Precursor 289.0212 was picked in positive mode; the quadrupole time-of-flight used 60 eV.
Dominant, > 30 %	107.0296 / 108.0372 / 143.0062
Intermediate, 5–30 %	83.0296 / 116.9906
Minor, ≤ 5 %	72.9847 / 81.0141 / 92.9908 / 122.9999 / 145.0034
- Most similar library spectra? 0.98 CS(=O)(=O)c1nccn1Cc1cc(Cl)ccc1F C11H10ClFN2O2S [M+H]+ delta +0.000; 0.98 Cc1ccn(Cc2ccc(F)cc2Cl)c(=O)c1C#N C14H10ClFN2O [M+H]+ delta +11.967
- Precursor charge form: [M+H]+
- Determine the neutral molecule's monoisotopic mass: 288.0136
- Formula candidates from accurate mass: C9H4ClF3N6 (+0.4 ppm), C11H10ClFN2O2S (+1.3 ppm), C8H10F2O7S (+8.3 ppm), C8H14ClO7P (-9.2 ppm); 61 CHNOPSFCl formulas within 10 ppm
- Assigned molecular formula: C11H10ClFN2O2S
- Peak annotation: 143.0062 C7H5ClF+, 122.9999 C7H4Cl+, 108.0372 C7H5F+, 107.0296 C7H4F+
- What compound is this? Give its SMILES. CS(=O)(=O)c1nccn1Cc1ccc(F)c(Cl)c1
